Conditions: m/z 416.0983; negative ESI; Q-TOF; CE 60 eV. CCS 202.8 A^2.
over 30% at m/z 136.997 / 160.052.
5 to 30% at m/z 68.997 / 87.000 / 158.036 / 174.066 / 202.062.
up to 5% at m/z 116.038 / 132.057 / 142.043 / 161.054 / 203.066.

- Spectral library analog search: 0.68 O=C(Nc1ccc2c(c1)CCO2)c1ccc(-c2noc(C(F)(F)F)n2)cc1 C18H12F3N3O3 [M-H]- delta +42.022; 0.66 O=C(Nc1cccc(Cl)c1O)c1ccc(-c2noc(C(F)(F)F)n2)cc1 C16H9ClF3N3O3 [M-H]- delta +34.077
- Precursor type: [M-H]-
- Theoretical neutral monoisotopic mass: 417.1049
- Formulas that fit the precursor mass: C19H14F3N5O3 (+1.7 ppm), C17H11F4N9 (-4.3 ppm), C11H22Cl2FN9OS (+6.4 ppm), C18H22ClF2N3O2S (-8.0 ppm), C14H25Cl2F4NO4 (-9.8 ppm); 206 CHNOPSFCl formulas within 10 ppm
- MolecularFormula: C19H14F3N5O3
- Structural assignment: Cc1ccc(-c2n[nH]c(NC(=O)c3cccc(-c4noc(C(F)(F)F)n4)c3)c2C)o1
